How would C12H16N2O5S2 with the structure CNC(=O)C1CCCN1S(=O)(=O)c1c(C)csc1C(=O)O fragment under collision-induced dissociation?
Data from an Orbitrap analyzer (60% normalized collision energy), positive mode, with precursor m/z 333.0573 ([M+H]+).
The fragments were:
**WEAK (0-5%)** 97.011 [C5H5S+], 139.009, 215.978 [C7H6NO3S2+], 113.005 [C5H5OS+], 125.005 [C6H5OS+]
**MEDIUM (5-30%)** 204.962 [C6H5O4S2+], 217.994 [C7H8NO3S2+], 188.967 [C6H5O3S2+], 85.011 [C4H5S+], 53.039 [C4H5+], 154.032, 81.033 [C5H5O+], 58.029 [C2H4NO+], 44.979, 170.957 [C6H3O2S2+], 68.049 [C4H6N+]
**STRONG (30-100%)** 70.065 [C4H8N+], 141.000 [C6H5O2S+]
